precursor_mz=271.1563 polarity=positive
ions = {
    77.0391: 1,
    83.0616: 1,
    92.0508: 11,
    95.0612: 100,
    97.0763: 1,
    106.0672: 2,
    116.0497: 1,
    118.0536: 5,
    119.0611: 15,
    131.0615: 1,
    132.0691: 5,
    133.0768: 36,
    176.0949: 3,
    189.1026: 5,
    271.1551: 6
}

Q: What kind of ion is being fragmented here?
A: [M+H]+
Q: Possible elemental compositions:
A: C7H20ClFN8 (+2.5 ppm), C14H23ClN2O (-3.2 ppm), C15H18N4O (+3.6 ppm); 16 CHNOPSFCl formulas within 10 ppm
Q: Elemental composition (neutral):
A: C15H18N4O
Q: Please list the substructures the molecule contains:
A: lactam, aniline nitrogen, benzene ring, pyrazole
Q: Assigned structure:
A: CC1CN(Cc2ccnn2C)c2ccccc2NC1=O
Q: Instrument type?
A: Bruker timsTOF Pro 2
Q: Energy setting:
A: 20/40/60 eV combined
